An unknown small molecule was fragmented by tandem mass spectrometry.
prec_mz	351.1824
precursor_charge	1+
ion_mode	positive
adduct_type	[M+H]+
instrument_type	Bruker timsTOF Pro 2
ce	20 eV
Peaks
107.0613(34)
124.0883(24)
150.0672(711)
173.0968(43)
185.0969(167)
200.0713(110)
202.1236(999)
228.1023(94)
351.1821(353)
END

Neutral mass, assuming [M+H]+: 351.1824 - 1.0073 = 350.1751 Da.
45 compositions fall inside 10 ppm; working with C20H22N4O2 (+2.4 ppm; RDBE 12).
Candidate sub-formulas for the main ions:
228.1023 C14H14NO2+, loss of C6H9N3
202.1236 C13H16NO+, loss of C7H7N3O
200.0713 C12H10NO2+, loss of C8H13N3
185.0969 C13H13O+, loss of C7H10N4O
173.0968 C12H13O+, loss of C8H10N4O
150.0672 C7H8N3O+, loss of C13H15NO
107.0613 C6H7N2+, loss of C14H16N2O2
Fragment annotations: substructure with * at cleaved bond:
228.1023 *C(=O)N1CCC2(C=Cc3ccccc3O2)CC1
202.1236 *N1CCC2(C=Cc3ccccc3O2)CC1
185.0969 *CCC1(CC*)C=Cc2ccccc2O1
150.0672 *C(=O)NCCc1cnccn1
Best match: O=C(NCCc1cnccn1)N1CCC2(C=Cc3ccccc3O2)CC1 [C20H22N4O2]
